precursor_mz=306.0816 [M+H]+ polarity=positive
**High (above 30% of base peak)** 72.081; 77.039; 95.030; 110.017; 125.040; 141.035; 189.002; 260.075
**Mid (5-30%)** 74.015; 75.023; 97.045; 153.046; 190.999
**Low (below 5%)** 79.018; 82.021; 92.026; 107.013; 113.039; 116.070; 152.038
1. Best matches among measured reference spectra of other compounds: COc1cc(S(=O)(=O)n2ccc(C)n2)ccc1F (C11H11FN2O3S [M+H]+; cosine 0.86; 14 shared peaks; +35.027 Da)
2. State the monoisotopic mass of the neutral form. 305.0733
3. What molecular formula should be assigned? C12H16FNO5S
4. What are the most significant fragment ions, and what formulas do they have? 260.075 C11H15FNO3S+; 189.002 C7H6FO3S+; 125.040 C7H6FO+; 110.017 C6H3FO+; 95.030 C6H4F+; 77.039 C6H5+; 75.023 C6H3+; 72.081 C4H10N+
5. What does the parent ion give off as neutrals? CH2O2 (formic acid (or H2O + CO)) to 260.075
6. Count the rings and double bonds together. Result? 5
7. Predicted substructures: carboxylic acid, methoxy, sulfonamide, benzene ring, aryl fluoride
8. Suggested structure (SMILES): CCCN(CC(=O)O)S(=O)(=O)c1ccc(OC)c(F)c1
9. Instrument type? Bruker timsTOF Pro 2
10. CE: 20/40/60 eV combined
11. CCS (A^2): 160.9
